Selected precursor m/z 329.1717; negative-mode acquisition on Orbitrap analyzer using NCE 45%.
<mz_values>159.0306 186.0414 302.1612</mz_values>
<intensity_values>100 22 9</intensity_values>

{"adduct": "[M-H]-", "formula": "C16H22N6O2", "neutral_losses": "CHN (hydrogen cyanide) to 302.1612", "groups": "methoxy, urea, piperidine, pyrazole, pyrimidine", "smiles": "COCC1(C)CCN(C(=O)Nc2cnn(-c3ncccn3)c2)CC1"}
